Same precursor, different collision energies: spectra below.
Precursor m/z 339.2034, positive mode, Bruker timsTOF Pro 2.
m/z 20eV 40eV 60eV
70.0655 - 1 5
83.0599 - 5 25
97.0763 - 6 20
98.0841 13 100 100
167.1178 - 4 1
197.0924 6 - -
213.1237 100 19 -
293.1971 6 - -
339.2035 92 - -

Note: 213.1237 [C10H17N2O3+] is the top peak at low CE, replaced by 98.0841 [C5H10N2+] once the energy is high.
{"adduct": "[M+H]+", "fragments": "213.1237 C10H17N2O3+, 98.0841 C5H10N2+, 97.0763 C5H9N2+, 83.0599 C4H7N2+", "formula": "C16H26N4O4", "smiles": "CC(C)(C)c1nc(CN2CCN(C3(C(=O)O)CCOC3)CC2)no1"}
